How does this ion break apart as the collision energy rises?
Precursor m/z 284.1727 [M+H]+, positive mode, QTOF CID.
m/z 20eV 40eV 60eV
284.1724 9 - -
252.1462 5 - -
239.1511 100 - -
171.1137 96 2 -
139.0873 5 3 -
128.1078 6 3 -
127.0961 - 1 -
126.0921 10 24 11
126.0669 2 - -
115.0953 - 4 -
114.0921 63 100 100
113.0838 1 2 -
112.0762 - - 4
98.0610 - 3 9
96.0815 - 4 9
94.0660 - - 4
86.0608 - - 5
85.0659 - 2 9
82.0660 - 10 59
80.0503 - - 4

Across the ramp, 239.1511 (C11H19N4O2+) is the base peak at the low end and 114.0921 (C6H12NO+) at the high end.
{"fragments": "239.1511 C11H19N4O2+; 171.1137 C8H15N2O2+; 126.0921 C7H12NO+; 114.0921 C6H12NO+; 82.0660 C5H8N+", "formula": "C12H21N5O3", "smiles": "COCC1(C(N)=O)CCCN1Cc1nc(N(C)C)no1", "name": "1-{[3-(dimethylamino)-1,2,4-oxadiazol-5-yl]methyl}-2-(methoxymethyl)pyrrolidine-2-carboxamide"}
